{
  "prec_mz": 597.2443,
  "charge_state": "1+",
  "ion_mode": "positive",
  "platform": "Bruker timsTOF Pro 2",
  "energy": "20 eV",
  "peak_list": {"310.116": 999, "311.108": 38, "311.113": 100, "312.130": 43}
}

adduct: [2M+Na]+
formula: C15H17N3O3
